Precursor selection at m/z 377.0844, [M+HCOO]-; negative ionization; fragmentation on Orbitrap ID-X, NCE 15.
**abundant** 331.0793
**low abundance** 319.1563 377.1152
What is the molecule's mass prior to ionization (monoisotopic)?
332.0864
Determine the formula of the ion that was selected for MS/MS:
C14H21N2O6S2-
Determine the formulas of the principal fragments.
331.0793 C13H19N2O4S2-
Composition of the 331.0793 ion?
C13H19N2O4S2-
Neutral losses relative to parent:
CH2O2 (formic acid from the adduct) to 331.0793
What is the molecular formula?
C13H20N2O4S2
Calculate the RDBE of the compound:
5
Substructure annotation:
amide, sulfonamide, thiophene
2D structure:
Cc1cc(S(N)(=O)=O)sc1C(=O)N(C)CC1CCCOC1
